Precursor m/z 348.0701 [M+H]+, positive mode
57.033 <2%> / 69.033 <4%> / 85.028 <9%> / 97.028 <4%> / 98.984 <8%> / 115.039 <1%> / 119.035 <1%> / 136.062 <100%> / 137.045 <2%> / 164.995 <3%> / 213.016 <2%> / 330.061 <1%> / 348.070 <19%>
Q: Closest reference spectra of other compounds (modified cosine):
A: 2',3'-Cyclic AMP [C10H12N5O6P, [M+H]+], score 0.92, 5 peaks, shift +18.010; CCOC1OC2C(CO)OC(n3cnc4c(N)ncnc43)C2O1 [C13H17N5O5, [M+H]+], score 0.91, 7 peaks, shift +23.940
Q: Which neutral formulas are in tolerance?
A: C10H14N5O7P (-0.8 ppm), C16H12F2N3O2P (-2.0 ppm), C12H15ClFN5O2S (+2.7 ppm), C12H14F5NO3S (+3.9 ppm); 50 CHNOPSFCl formulas within 5 ppm
Q: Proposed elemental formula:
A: C10H14N5O7P
Q: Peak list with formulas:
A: 136.062 C5H6N5+, 98.984 H4O4P+, 97.028 C5H5O2+, 85.028 C4H5O2+, 69.033 C4H5O+
Q: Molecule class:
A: Nucleosides, nucleotides, and analogues / Ribonucleoside 3'-phosphates
Q: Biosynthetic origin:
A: Carbohydrates; Nucleosides; Purine nucleos(t)ides
Q: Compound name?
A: 3'-Adenylic acid
Q: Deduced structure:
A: Nc1ncnc2c1ncn2C1OC(CO)C(OP(=O)(O)O)C1O
Q: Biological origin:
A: Homo sapiens, Escherichia coli
Q: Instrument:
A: Orbitrap ID-X
Q: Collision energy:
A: merged NCE 20/30/60
